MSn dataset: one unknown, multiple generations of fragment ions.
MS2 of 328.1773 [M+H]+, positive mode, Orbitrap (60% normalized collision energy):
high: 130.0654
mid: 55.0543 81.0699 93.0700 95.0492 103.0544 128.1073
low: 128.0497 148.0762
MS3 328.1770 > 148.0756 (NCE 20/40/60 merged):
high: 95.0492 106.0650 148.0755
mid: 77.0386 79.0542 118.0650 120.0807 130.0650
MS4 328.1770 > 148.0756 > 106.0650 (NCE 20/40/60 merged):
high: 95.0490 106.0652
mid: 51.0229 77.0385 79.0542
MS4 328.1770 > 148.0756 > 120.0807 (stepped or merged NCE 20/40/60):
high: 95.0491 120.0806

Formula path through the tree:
C17H22N5O2+ -(C8H12N4O)-> C9H10NO+ -(C2H2O)-> C7H8N+
C17H22N5O2+ -(C8H12N4O)-> C9H10NO+ -(CO)-> C8H10N+
- Best-fit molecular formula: C17H21N5O2
- Translate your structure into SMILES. O=C(NCc1cn(-c2ccccc2)nn1)N1CCC2(CCOC2)C1
